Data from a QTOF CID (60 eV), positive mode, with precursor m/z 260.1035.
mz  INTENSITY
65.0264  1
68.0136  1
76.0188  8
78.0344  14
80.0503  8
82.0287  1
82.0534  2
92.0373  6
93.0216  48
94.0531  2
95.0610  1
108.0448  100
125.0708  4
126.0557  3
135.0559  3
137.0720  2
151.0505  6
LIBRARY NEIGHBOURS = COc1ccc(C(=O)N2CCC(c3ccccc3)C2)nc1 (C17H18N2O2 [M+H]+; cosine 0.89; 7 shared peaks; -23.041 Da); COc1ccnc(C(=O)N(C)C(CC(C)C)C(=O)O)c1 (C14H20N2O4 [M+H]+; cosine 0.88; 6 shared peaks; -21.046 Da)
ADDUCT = [M+H]+
CANDIDATE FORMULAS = C13H13N3O3 (+2.1 ppm), C11H15F2N3S (+2.9 ppm), C10H20ClF2NS (-4.2 ppm); 21 CHNOPSFCl formulas within 10 ppm
FORMULA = C13H13N3O3
FRAGMENTS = 108.0448 C6H6NO+; 93.0216 C5H3NO+; 80.0503 C5H6N+; 78.0344 C5H4N+; 76.0188 C5H2N+
SMILES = c1c(OC)ccnc1NC(=O)c1cc(C2CC2)no1
